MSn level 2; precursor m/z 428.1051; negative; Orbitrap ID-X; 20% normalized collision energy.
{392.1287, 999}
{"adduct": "[M+Cl]-", "neutral_mass": "393.1358", "formula": "C18H23N3O5S", "fragments": "392.1287 C18H22N3O5S-", "groups": "carboxylic acid; aniline nitrogen; sulfonamide; benzene ring; pyrazole", "smiles": "CN(c1cccc(CCC(=O)O)c1)S(=O)(=O)c1cnn(C2CCOCC2)c1"}
